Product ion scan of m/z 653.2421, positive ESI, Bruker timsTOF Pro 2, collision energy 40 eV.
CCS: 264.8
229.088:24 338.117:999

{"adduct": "[2M+Na]+", "neutral_mass": "315.1271", "formula": "C18H18FNO3"}
